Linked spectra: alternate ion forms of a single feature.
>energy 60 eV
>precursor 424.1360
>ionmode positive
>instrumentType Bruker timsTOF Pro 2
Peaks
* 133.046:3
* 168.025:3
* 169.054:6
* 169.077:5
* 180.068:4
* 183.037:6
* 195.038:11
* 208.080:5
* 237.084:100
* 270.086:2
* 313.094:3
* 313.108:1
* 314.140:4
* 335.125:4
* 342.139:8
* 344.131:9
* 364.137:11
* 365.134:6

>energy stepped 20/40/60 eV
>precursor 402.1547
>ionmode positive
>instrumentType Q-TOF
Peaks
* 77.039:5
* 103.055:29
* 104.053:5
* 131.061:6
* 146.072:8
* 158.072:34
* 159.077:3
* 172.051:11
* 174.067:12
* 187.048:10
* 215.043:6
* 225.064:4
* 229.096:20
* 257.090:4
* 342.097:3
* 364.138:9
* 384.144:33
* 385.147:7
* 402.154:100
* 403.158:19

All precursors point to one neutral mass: 401.1468 from 424.1360 as [M+Na]+, 401.1474 from 402.1547 as [M+H]+.
Q: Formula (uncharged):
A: C20H18F3N5O
Q: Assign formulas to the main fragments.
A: from the [M+H]+ precursor, 384.144 C20H17F3N5+, 229.096 C11H12F3N2+, 187.048 C8H6F3N2+, 174.067 C9H8N3O+, 172.051 C9H6N3O+
Q: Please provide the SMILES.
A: O=C(Nc1cc(C(F)(F)F)ccc1N1CCCC1)c1ncn(-c2ccccc2)n1
